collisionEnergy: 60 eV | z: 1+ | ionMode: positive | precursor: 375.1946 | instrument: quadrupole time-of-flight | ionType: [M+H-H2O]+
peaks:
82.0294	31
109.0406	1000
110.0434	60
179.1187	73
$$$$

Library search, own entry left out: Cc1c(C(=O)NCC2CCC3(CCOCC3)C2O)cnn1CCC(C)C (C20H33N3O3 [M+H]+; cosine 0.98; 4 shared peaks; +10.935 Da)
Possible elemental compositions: C20H28F4O3 (+1.1 ppm), C21H24N6O2 (+4.6 ppm), C17H30ClF5N2 (-9.9 ppm); 82 CHNOPSFCl formulas within 10 ppm
Chemical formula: C21H24N6O2
State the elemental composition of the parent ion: C21H23N6O+
Label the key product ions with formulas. 109.0406 C5H5N2O+; 82.0294 C4H4NO+
What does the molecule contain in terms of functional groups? amide; tertiary amine; benzene ring; piperazine
Proposed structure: CC(Oc1cccc(-n2cnnn2)c1)C(=O)N1CCN(Cc2ccccc2)CC1
